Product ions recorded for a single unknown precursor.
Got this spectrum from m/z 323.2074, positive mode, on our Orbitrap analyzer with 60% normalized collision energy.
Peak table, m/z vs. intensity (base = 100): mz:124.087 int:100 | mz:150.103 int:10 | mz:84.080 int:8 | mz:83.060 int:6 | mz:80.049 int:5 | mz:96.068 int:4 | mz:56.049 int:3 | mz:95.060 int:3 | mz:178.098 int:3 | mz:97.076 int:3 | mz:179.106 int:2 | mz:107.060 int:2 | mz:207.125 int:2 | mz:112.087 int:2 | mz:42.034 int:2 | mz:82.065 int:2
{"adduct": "[M+H]+", "formula": "C16H26N4O3", "smiles": "CC1(C)CN(C2CCN(c3cc(C)nn3C)C2=O)CC(CO)O1"}
